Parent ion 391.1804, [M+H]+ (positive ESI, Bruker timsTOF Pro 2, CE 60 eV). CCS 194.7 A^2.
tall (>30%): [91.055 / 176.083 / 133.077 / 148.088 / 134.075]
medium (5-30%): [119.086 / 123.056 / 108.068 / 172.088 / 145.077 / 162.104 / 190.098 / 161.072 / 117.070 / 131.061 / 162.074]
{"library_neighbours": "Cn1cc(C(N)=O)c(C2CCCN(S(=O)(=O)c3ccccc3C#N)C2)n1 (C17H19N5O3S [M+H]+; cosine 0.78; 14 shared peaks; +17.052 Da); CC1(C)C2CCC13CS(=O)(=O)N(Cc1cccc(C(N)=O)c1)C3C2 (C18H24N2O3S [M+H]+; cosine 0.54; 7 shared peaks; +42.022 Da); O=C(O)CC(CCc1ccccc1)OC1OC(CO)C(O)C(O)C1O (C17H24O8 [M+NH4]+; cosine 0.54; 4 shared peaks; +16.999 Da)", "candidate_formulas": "C19H26N4O3S (+1.4 ppm), C24H23FN2O2 (-3.2 ppm), C10H25F2N8O4P (+6.9 ppm), C18H31Cl2F3O (+7.0 ppm), C16H27ClF4N2O2 (+8.7 ppm); 104 CHNOPSFCl formulas within 10 ppm", "formula": "C19H26N4O3S", "precursor_ion": "C19H27N4O3S+", "diagnostic_ions": "91.055 = benzyl/tropylium", "smiles": "CC(C)c1cccc(S(=O)(=O)N2CCCC(c3nn(C)cc3C(N)=O)C2)c1", "name": "1-methyl-3-{1-[3-(propan-2-yl)benzenesulfonyl]piperidin-3-yl}-1H-pyrazole-4-carboxamide"}
